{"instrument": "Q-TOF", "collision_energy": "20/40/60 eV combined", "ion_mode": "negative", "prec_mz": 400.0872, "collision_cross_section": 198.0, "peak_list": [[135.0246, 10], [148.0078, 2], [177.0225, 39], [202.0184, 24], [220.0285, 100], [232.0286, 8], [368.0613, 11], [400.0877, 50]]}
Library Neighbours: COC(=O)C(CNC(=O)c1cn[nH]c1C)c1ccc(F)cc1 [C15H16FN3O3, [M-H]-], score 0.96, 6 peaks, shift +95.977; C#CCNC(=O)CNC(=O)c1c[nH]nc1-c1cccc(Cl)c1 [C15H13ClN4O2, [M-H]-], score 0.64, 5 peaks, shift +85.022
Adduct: [M-H]-
Candidate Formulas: C12H19Cl2F2N7O2 (-0.1 ppm), C20H17ClFN3O3 (+0.6 ppm), C17H21Cl2F4NO (+2.1 ppm), C18H18F3NO4S (+9.0 ppm); 183 CHNOPSFCl formulas within 10 ppm
Formula: C20H17ClFN3O3
Fragments: 368.0613 C19H12ClFN3O2-; 232.0286 C11H7ClN3O-; 220.0285 C10H7ClN3O-; 177.0225 C9H6ClN2-; 135.0246 C8H4FO-
Neutral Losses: CH4O (methanol) to 368.0613
Groups: ester, amide, methoxy, benzene ring, pyrazole, aryl fluoride, aryl chloride
Smiles: COC(=O)C(CNC(=O)c1c[nH]nc1-c1ccc(Cl)cc1)c1ccc(F)cc1
